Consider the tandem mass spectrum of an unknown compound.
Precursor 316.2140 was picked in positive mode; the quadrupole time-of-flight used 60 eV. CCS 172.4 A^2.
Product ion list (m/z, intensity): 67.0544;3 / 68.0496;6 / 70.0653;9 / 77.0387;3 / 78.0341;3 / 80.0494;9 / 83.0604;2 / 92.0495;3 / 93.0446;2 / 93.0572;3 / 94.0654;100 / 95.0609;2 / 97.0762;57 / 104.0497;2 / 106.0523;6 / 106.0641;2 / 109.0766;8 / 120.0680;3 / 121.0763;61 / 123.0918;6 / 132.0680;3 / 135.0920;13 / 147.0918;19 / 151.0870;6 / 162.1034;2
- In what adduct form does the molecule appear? [M+H]+
- Neutral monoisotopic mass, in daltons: 315.2059
- Report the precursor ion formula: C17H26N5O+
- Write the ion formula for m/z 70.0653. C4H8N+
- Identify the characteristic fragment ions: 70.0653 = pyrrolinium (proline/pyrrolidine immonium)
- Suggest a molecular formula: C17H25N5O
- Proposed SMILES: CCc1ncc(CN2CC(OC)CC2c2nc(C)c(C)[nH]2)cn1
